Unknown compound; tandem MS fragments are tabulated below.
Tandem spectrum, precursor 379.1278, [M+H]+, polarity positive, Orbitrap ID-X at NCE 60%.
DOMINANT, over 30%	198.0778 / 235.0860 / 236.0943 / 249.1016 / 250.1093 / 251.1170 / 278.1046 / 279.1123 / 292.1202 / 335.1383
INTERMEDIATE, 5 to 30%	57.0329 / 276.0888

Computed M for [M+H]+: 379.1278 - 1.0073 = 378.1205
Got 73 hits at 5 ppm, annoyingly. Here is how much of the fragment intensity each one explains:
C15H19N6O4P 0.0 ppm, 100%
C13H22N4O7S -1.0 ppm, 100%
C14H15FN8O4 +1.3 ppm, 100%
C11H16F2N8O5 -1.7 ppm, 100%
C21H18N2O5 -2.8 ppm, 100%
Rather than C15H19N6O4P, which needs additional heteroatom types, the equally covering C21H18N2O5 is selected (-2.8 ppm, RDBE 14).
Main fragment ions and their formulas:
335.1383 C20H19N2O3+, loss of carbon dioxide (CO2)
279.1123 C17H15N2O2+, loss of C4H4O3
278.1046 C17H14N2O2+, loss of C4H5O3
251.1170 C16H15N2O+, loss of C5H4O4
249.1016 C16H13N2O+, loss of C5H6O4
Pieces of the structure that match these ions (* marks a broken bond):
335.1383 *Cc1c(C(*)(O)CC)cc2n(c1=O)Cc1cc3cc(OC)ccc3nc1-2
279.1123 *Cc1c(*)cc2n(c1=O)Cc1cc3cc(OC)ccc3nc1-2
278.1046 *Cc1c(*)cc2n(c1=O)Cc1cc3cc(OC)ccc3nc1-2
Identity: 10-Methoxycamptothecin, C21H18N2O5, structure n1c2c(cc3cc(OC)ccc13)Cn1c-2cc2c(c1=O)COC(=O)C2(O)CC.
What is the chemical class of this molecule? Alkaloids and derivatives > Camptothecins
